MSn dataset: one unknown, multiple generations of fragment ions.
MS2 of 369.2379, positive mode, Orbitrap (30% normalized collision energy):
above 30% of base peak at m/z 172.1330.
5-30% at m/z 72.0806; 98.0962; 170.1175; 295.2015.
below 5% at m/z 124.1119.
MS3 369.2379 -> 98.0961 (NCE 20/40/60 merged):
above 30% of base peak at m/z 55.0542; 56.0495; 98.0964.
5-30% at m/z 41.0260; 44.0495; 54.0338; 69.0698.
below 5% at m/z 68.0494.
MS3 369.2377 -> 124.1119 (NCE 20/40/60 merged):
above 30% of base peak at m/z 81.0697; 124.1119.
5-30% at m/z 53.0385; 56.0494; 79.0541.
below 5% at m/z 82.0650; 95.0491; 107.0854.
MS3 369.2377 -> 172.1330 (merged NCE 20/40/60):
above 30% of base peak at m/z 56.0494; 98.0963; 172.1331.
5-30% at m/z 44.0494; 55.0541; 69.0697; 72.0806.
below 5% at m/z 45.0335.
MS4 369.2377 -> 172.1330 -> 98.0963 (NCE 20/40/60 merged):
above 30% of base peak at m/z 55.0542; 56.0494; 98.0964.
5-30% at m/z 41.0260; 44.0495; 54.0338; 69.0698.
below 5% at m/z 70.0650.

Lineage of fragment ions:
C19H33N2O5+ -(C13H21NO5)-> C6H12N+
C19H33N2O5+ -(C11H19NO5)-> C8H14N+
C19H33N2O5+ -(C10H15NO3)-> C9H18NO2+ -(C3H6O2)-> C6H12N+
adduct	[M+H]+
formula	C19H32N2O5
smiles	N(C(C)C(=O)N1C(C(=O)O)CC2CCCCC21)C(CCC)C(=O)OCC
name	Perindopril
